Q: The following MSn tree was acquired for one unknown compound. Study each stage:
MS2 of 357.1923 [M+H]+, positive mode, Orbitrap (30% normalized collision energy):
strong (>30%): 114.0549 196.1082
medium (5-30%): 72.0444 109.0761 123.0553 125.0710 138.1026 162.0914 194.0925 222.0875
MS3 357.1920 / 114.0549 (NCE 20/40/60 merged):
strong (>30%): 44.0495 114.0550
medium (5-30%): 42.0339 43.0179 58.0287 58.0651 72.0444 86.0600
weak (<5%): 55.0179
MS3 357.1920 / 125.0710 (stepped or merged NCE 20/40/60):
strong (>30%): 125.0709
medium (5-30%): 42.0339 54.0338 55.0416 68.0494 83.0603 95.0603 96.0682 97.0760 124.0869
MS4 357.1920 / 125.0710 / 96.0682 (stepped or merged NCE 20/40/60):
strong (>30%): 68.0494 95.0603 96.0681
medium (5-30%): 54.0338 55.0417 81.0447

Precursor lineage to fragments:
C19H25N4O3+, minus C14H17N3O gives C5H8NO2+
C19H25N4O3+, minus C13H16N2O2 gives C6H9N2O+, minus CHO gives C5H8N2+
{"formula": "C19H24N4O3", "smiles": "c1c(C2C(C(=O)Nc3ccc(C)c(CC)c3)OCC(=O)N2C)cnn1C"}
